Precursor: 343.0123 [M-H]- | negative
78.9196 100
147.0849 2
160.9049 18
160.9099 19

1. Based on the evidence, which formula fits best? C13H17BrN2O2S
2. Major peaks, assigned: 160.9049 C4H2BrS-; 78.9196 Br-
3. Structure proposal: O=C(NCc1ccc(Br)s1)N1CCOCC1C1CC1
4. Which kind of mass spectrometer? Bruker timsTOF Pro 2
5. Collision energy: 40 eV
6. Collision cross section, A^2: 172.9
